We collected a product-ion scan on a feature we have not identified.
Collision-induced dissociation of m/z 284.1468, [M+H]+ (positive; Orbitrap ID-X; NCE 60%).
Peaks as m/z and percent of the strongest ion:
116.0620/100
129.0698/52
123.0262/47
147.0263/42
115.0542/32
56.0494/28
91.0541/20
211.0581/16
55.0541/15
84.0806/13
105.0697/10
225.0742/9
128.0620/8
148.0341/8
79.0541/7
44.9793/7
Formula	C18H21NS
Name	Tedatioxetine
Smiles	Cc1ccc(Sc2ccccc2C2CCNCC2)cc1
